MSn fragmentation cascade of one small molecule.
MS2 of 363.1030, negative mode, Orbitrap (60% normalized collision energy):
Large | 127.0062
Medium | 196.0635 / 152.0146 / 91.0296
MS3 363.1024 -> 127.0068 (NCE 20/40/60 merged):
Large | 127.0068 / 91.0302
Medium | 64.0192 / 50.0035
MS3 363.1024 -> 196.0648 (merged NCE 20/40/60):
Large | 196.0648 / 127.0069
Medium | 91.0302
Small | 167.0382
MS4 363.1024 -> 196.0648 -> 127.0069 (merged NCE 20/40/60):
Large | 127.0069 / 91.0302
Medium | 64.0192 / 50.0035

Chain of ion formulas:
C17H17ClFN4O2- -(C12H13FN2O2)-> C5H4ClN2-
C17H17ClFN4O2- -(C8H6FNO2)-> C9H11ClN3- -(C4H7N)-> C5H4ClN2-
Q: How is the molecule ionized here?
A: [M-H]-
Q: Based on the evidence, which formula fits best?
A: C17H18ClFN4O2
Q: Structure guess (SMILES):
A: COc1ccc(NC(=O)N2CCN(c3ccncc3Cl)CC2)cc1F
